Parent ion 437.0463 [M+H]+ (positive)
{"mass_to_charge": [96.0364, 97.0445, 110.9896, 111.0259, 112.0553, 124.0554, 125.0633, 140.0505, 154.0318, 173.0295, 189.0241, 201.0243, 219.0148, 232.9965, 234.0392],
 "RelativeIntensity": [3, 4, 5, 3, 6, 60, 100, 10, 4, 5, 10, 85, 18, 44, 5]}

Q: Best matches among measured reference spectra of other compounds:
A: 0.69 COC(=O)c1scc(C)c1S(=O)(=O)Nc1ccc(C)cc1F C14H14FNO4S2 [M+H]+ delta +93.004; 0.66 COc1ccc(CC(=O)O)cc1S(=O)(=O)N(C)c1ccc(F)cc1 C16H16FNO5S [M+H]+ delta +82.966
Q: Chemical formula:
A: C19H17FN2O3S3
Q: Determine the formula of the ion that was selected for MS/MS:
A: C19H18FN2O3S3+
Q: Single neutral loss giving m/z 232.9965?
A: C8H11FNO2S
Q: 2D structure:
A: CSc1cccc(NC(=O)c2sccc2S(=O)(=O)N(C)c2ccc(F)cc2)c1
Q: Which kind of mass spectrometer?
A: Orbitrap ID-X
Q: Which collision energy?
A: NCE 60
